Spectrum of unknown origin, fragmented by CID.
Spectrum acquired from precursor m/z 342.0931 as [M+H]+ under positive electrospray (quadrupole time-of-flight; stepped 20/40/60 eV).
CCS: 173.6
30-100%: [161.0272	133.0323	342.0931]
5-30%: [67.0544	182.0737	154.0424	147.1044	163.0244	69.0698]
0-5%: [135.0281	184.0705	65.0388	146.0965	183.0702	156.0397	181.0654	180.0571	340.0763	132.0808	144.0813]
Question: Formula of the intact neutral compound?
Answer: C16H20ClNO3S
Question: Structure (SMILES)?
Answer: Cc1ccc(Cl)c2c1N(C(=O)C1CCS(=O)(=O)CC1)CCC2
